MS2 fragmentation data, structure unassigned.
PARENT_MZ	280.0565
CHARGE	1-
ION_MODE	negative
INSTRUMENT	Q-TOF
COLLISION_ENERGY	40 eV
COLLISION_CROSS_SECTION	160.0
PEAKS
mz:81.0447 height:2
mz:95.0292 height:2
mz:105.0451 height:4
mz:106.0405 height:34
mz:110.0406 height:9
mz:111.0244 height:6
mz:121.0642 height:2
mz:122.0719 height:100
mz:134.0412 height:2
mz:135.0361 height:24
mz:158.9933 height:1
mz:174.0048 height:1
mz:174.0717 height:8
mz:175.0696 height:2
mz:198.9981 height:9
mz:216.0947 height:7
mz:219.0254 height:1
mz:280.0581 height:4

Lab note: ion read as [M-H]-, so M = 280.0565 + 1.0073 = 281.0638 Da.
Q: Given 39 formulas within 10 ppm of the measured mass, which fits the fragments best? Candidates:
C13H16NO2PS -0.6 ppm, 96%
C12H12FN3O2S +1.2 ppm, 100%
C9H13F2N3O3S -2.8 ppm, 97%
C10H17FNO3PS -4.6 ppm, 96%
C7H15N5O3S2 +7.6 ppm, 100%
Equally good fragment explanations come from C12H12FN3O2S and C7H15N5O3S2. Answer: C12H12FN3O2S, with +1.2 ppm error and RDBE 8.
Product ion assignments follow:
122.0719 C6H8N3-, loss of C6H3FO2S
106.0405 C5H4N3-, loss of C7H7FO2S
105.0451 C6H5N2-, loss of C6H6FNO2S
Portions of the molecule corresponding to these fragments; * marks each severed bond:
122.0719 *Nc1nc(C)cc(C)n1
105.0451 *c1nc(C)cc(C)n1
These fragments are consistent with N-(4,6-dimethylpyrimidin-2-yl)-3-fluorobenzene-1-sulfonamide, C12H12FN3O2S (Cc1cc(C)nc(NS(=O)(=O)c2cccc(F)c2)n1).
